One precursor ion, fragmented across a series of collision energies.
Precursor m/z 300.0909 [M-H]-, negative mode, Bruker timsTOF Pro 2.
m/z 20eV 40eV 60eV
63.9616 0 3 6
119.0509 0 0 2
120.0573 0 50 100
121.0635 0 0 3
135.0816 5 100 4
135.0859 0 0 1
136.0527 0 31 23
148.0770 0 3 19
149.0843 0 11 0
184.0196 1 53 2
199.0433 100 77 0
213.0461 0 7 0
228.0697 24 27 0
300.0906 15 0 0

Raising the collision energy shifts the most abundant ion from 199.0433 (C9H11O3S-) to 120.0573 (C8H8O-).
FORMULA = C13H19NO5S
SMILES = COc1cc(C)c(S(=O)(=O)N(C)C(C)C(=O)O)cc1C
